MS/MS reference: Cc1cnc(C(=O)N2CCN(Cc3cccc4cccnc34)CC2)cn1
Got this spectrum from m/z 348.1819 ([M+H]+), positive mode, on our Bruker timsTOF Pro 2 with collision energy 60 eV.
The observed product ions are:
89.0393 : 2% / 115.0549 : 20% / 116.0511 : 8% / 141.0579 : 20% <C10H7N+> / 142.0659 : 100% <C10H8N+>
Collision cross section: 186.3
